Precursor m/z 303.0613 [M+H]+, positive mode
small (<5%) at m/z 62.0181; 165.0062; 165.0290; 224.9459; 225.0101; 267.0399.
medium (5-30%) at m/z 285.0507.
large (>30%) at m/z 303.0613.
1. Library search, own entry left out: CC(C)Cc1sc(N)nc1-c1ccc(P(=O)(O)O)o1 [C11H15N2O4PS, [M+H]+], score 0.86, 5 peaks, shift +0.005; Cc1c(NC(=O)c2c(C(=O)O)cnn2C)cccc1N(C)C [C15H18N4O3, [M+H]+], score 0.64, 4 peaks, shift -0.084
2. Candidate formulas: C14H10N2O6 (+0.5 ppm), C10H17F2O4PS (-4.3 ppm), C17H9F3O2 (-4.8 ppm); 34 CHNOPSFCl formulas within 5 ppm
3. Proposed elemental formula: C14H10N2O6
4. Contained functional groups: carboxylic acid, phenol, benzene ring
5. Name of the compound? Olsalazine
6. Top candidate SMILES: OC(=O)c1cc(N=Nc2ccc(O)c(C(=O)O)c2)ccc1O
7. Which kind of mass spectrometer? Orbitrap ID-X
8. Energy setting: NCE 20%
